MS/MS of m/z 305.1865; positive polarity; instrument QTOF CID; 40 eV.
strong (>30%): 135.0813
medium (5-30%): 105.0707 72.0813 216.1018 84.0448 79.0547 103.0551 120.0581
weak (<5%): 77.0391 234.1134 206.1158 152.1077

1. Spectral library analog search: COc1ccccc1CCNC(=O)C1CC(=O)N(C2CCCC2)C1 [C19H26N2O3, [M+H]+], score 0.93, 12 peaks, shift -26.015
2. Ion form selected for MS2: [M+H]+
3. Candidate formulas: C17H24N2O3 (+1.7 ppm), C15H29O4P (-3.7 ppm), C16H29ClO3 (-4.3 ppm), C12H25ClN6O (+4.6 ppm); 15 CHNOPSFCl formulas within 10 ppm
4. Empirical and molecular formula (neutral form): C17H24N2O3
5. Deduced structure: COc1ccccc1CCNC(=O)C1CC(=O)N(C(C)C)C1
